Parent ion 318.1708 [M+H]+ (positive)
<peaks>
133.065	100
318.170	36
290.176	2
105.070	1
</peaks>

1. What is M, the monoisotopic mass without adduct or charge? 317.1627
2. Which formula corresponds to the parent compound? C18H23NO4
3. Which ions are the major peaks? 133.065 C9H9O+
4. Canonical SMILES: O=C(O)CCC1CCCN(C(=O)C2OCCc3ccccc32)C1
5. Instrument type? Bruker timsTOF Pro 2
6. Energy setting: 20 eV
7. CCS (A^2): 171.5
